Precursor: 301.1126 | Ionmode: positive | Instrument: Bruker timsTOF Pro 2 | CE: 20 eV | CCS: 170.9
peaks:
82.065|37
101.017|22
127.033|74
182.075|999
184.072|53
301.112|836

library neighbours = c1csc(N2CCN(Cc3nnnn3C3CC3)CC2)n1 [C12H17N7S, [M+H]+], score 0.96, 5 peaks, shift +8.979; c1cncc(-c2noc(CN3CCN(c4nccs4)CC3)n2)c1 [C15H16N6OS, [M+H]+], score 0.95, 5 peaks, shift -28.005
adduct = [M+H]+
formula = C15H16N4OS
smiles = c1ccc2oc(CN3CCN(c4nccs4)CC3)nc2c1
